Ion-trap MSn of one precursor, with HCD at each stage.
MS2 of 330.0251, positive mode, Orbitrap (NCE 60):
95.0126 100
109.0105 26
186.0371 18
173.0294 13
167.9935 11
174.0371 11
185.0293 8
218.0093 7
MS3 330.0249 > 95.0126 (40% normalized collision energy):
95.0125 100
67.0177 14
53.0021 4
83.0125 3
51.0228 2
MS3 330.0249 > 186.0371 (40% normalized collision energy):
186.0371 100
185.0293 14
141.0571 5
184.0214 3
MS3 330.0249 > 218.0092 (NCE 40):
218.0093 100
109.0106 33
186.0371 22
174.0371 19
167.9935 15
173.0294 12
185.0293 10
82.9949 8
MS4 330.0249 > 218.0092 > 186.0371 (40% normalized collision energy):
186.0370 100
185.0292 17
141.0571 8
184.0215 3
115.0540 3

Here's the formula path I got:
C16H12NO3S2+ -(C11H9NOS2)-> C5H3O2+
C16H12NO3S2+ -(C5H4O3)-> C11H8NS2+ -(S)-> C11H8NS+
1. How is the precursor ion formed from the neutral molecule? [M+H]+
2. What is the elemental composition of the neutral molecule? C16H11NO3S2
3. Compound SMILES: O=C(OCC#CCSc1nc2ccccc2s1)c1ccco1
